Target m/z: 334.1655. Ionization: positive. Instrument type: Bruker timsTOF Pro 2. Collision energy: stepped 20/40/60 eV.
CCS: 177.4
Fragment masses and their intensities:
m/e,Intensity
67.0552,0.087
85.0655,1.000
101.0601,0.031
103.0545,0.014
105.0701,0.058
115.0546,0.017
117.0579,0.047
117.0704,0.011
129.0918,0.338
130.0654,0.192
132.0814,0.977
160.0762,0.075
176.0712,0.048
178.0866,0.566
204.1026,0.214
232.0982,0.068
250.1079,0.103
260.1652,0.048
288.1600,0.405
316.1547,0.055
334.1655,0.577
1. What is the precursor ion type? [M+H]+
2. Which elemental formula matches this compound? C18H23NO5
3. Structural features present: carboxylic acid, amide, benzene ring
4. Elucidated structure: CC(OCC1CCCO1)C(=O)N1CCc2ccccc2C1C(=O)O
